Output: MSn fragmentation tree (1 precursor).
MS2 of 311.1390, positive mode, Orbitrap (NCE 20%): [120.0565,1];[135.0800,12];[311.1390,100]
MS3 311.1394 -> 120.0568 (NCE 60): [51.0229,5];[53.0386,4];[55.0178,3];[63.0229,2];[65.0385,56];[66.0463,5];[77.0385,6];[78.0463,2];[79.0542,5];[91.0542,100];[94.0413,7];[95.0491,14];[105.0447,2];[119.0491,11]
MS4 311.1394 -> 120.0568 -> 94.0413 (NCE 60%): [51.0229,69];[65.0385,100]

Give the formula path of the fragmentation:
C18H19N2O3+ -(C10H11N2O2)-> C8H8O+ -(C2H2)-> C6H6O+
{"adduct": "[M+H]+", "formula": "C18H18N2O3", "smiles": "c1c(C(=O)NCCc2ccc(OC)cc2)oc2ccc(C)nc12"}
